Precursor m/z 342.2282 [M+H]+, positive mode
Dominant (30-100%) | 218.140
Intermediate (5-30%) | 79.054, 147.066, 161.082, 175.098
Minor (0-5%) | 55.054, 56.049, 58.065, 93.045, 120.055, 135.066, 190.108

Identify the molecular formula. C19H27N5O. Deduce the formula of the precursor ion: C19H28N5O+. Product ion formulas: 218.140 C11H16N5+; 190.108 C9H12N5+; 175.098 C9H11N4+; 161.082 C8H9N4+; 147.066 C7H7N4+; 135.066 C6H7N4+; 79.054 C6H7+; 55.054 C4H7+. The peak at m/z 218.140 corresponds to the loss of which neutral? C8H12O. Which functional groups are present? amide; pyridine. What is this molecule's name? 3-CYCLOPENTYL-1-(4-{[1,2,4]TRIAZOLO[4,3-A]PYRIDIN-3-YL}-1,4-DIAZEPAN-1-YL)PROPAN-1-ONE. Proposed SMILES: O=C(CCC1CCCC1)N1CCCN(c2nnc3ccccn23)CC1. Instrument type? Orbitrap ID-X. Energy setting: NCE 60%.
